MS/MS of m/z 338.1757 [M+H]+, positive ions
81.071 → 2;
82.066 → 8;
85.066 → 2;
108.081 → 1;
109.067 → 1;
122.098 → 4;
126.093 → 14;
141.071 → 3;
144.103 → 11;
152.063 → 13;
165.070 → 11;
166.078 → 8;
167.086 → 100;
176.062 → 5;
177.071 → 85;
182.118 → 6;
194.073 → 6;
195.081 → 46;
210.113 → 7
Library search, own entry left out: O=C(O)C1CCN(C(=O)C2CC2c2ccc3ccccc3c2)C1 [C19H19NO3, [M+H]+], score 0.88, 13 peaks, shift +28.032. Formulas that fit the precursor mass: C14H29ClN3O2P (-0.5 ppm), C21H23NO3 (+1.9 ppm), C16H23F4NO2 (+5.7 ppm), C14H20FN7O2 (+6.4 ppm), C16H29F2NS2 (-7.5 ppm); 36 CHNOPSFCl formulas within 10 ppm. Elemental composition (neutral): C21H23NO3. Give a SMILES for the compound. CC1CN(C(=O)C2CC2c2ccc3ccccc3c2)CC1CC(=O)O. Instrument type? Bruker timsTOF Pro 2. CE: 40 eV. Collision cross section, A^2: 187.5.
